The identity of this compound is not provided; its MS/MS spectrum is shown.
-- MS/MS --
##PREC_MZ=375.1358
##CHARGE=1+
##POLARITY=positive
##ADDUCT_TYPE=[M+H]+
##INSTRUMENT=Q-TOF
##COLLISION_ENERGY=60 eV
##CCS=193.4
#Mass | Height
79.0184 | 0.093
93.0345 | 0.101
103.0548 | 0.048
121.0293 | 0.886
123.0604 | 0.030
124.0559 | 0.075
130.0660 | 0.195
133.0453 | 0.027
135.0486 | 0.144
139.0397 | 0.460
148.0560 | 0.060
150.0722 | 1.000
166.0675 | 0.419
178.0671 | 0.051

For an [M+H]+ ion, the uncharged species has mass 375.1358 - 1.0073 = 374.1285 Da.
117 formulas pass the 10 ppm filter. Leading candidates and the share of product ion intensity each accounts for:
C12H19FN8O3S +0.1 ppm, 100%
C16H20F2N2O6 -1.1 ppm, 100%
C19H19FN2O5 +1.9 ppm, 100%
No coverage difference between C19H19FN2O5 and C16H20F2N2O6 was observed; formula = C19H19FN2O5 (+1.9 ppm, RDBE 11).
Product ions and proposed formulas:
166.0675 C9H9FNO+, loss of C10H11NO4
150.0722 C9H9FN+, loss of C10H11NO5
148.0560 C9H7FN+, loss of C10H13NO5
135.0486 C8H6FN+, loss of C11H14NO5
124.0559 C7H7FN+, loss of C12H13NO5
Putative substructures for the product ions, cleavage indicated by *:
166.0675 *N1C(=O)CCc2cc(F)ccc21
Hence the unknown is C(=O)(O)c1cc(CNC(=O)CCN2C(=O)CCc3cc(F)ccc32)oc1C, corresponding to C19H19FN2O5.
